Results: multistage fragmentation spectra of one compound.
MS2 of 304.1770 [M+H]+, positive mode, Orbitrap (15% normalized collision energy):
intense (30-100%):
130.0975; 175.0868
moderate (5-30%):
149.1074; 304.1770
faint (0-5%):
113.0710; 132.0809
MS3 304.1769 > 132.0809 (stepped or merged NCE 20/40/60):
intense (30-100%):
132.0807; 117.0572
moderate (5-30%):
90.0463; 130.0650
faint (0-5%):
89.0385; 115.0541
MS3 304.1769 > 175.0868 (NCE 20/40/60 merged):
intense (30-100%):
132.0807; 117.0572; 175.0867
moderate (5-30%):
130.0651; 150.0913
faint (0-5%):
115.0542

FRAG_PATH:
C15H22N5O2+ -(C6H12N4O2)-> C9H10N+
C15H22N5O2+ -(C5H11N3O)-> C10H11N2O+
Identify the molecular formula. C15H21N5O2
Translate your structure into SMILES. O=C(NCCN1CCNC1=O)NC1CCCc2cccnc21
